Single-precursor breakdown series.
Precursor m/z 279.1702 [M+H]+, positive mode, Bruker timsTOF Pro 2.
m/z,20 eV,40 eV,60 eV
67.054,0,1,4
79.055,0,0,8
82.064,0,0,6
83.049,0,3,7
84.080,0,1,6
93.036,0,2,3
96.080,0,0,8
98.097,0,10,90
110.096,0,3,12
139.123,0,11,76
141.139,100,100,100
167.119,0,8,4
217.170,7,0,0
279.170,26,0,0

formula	C15H22N2O3
smiles	O=C(O)C1(C(=O)N2CCN3CCCCC3C2)CC=CC1
name	1-{octahydro-1H-pyrido[1,2-a]pyrazine-2-carbonyl}cyclopent-3-ene-1-carboxylic acid
